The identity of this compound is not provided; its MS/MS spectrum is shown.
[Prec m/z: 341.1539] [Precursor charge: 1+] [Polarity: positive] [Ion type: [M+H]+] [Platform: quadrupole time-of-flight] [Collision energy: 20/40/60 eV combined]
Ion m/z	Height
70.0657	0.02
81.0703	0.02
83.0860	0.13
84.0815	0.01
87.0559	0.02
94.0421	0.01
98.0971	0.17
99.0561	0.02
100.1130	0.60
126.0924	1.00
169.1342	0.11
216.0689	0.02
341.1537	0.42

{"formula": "C16H24N2O4S", "smiles": "C1CCC(C)N(C(=O)NCCOc2ccc(S(C)(=O)=O)cc2)C1", "name": "N-[2-(4-methanesulfonylphenoxy)ethyl]-2-methylpiperidine-1-carboxamide"}
